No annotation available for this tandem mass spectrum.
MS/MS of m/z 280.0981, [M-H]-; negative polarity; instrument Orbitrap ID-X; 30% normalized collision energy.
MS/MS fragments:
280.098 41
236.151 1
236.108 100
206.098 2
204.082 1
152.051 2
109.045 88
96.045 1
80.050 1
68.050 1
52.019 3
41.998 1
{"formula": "C14H16FNO4", "smiles": "C1COCCC1(NC(=O)c1ccc(F)cc1C)C(=O)O"}
